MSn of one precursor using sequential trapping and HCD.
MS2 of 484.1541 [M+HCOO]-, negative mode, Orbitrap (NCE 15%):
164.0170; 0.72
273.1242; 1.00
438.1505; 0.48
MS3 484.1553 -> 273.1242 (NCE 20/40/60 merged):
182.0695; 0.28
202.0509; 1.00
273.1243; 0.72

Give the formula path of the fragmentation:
C24H26N3O6S- -(C9H9NO3S)-> C15H17N2O3-
{"formula": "C23H25N3O4S", "smiles": "O=C(NC(Cc1ccccc1)C(=O)N1CCCC1)C(O)C(O)c1nc2ccccc2s1"}
